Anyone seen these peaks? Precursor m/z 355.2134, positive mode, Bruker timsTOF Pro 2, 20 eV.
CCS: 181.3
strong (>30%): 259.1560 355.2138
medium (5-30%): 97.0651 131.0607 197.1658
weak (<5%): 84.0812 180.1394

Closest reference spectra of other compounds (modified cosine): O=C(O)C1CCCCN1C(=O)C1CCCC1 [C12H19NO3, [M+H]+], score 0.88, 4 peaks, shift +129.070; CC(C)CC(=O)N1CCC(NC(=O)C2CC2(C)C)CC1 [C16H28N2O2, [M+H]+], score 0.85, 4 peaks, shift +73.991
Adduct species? [M+H]+
What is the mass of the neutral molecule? 354.2056
Which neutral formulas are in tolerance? C12H28ClFN8O (+0.7 ppm), C20H26N4O2 (+1.5 ppm), C13H31FN6S2 (+7.2 ppm), C17H30N4O2S (-8.0 ppm), C17H27F5N2 (-9.4 ppm); 41 CHNOPSFCl formulas within 10 ppm
Identify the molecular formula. C20H26N4O2
Which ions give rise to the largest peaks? 259.1560 C14H19N4O+; 197.1658 C11H21N2O+; 180.1394 C11H18NO+; 131.0607 C8H7N2+; 97.0651 C6H9O+
Which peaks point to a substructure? 84.0812 = tetrahydropyridinium (piperidine type)
Structure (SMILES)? CCC1CC1C(=O)N1CCC(NC(=O)Cc2cnn3ccccc23)CC1
